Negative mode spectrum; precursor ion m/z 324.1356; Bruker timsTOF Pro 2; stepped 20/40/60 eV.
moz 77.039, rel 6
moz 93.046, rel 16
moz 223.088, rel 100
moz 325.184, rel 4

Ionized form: [M-H]-. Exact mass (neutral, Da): 325.1426. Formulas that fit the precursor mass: C18H19N3O3 (+0.7 ppm), C14H23F3NO2P (+3.2 ppm), C18H22ClF2N (+6.1 ppm); 39 CHNOPSFCl formulas within 10 ppm. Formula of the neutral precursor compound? C18H19N3O3. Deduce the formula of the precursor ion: C18H18N3O3-. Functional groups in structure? amide; carbamate; benzene ring; pyridine. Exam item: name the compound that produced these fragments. 2-(2-oxo-1,3-oxazinan-3-yl)-3-phenyl-N-(pyridin-4-yl)propanamide. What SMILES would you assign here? O=C(Nc1ccncc1)C(Cc1ccccc1)N1CCCOC1=O.
